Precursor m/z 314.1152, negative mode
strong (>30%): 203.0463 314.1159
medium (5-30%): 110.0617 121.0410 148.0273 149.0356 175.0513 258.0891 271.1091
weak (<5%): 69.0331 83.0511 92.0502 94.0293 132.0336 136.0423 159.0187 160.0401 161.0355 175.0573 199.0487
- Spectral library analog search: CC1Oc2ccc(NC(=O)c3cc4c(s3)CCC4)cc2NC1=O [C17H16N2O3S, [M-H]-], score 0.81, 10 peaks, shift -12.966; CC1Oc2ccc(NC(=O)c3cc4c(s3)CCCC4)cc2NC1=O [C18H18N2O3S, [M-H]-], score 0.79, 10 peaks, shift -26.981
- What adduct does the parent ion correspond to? [M-H]-
- Candidate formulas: C16H17N3O4 (+1.8 ppm), C15H22ClNO4 (-4.0 ppm), C11H15F2N7O2 (-9.7 ppm); 43 CHNOPSFCl formulas within 10 ppm
- Molecular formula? C16H17N3O4
- Annotated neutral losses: CHNO (isocyanic acid) to 271.1091
- Inferred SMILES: Cc1noc(C)c1CC(=O)Nc1ccc2c(c1)NC(=O)C(C)O2
- MS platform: Bruker timsTOF Pro 2
- Energy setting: 20/40/60 eV combined
- Collision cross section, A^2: 178.9
